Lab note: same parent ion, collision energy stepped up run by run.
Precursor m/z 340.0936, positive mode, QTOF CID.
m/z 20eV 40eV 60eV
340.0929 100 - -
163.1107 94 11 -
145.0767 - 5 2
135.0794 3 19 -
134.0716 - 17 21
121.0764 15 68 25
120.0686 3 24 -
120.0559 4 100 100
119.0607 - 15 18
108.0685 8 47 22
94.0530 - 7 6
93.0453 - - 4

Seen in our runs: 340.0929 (C15H16F2N3O2S+) tops the low-energy scan, 120.0559 (C6H6N3+) tops the high-energy scan.
Question: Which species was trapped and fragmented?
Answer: [M+H]+
Question: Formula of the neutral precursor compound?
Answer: C15H15F2N3O2S
Question: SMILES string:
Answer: O=S(=O)(Nc1cccnc1N1CCCC1)c1cc(F)ccc1F
